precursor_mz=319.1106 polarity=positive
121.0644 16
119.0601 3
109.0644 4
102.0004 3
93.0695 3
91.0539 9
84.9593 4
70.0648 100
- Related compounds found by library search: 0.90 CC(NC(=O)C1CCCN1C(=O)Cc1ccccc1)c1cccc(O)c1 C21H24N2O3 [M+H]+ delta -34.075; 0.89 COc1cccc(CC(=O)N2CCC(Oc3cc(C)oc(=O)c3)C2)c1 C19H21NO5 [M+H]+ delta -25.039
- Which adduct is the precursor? [M+H]+
- Based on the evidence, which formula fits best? C16H18N2O3S
- What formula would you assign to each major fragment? 121.0644 C8H9O+; 109.0644 C7H9O+; 93.0695 C7H9+; 91.0539 C7H7+; 70.0648 C4H8N+
- Any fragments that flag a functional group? 91.0539 = benzyl/tropylium, 70.0648 = pyrrolinium (proline/pyrrolidine immonium)
- Molecular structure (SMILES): c1cnc(OC2CCN(C(=O)Cc3ccccc3OC)C2)s1
- Which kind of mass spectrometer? Orbitrap ID-X
- CE: 60% (normalized)
